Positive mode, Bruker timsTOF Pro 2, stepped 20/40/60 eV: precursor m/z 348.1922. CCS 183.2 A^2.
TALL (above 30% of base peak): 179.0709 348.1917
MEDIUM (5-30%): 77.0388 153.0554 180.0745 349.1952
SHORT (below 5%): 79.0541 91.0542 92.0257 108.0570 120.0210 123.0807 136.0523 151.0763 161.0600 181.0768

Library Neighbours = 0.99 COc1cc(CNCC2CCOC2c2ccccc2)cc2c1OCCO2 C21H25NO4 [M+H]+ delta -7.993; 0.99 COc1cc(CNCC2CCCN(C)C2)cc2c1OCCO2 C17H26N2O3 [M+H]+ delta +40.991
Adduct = [M+H]+
Neutral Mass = 347.1845
Candidate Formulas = C18H25N3O4 (+1.2 ppm), C11H22F5N7 (-2.2 ppm), C13H25F4N3O3 (+5.0 ppm), C15H26F5NO2 (-9.9 ppm); 35 CHNOPSFCl formulas within 10 ppm
Formula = C18H25N3O4
Name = 1-{1-[(8-methoxy-2,3-dihydro-1,4-benzodioxin-6-yl)methyl]piperidin-3-yl}imidazolidin-2-one
Smiles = COc1cc(CN2CCCC(N3CCNC3=O)C2)cc2c1OCCO2
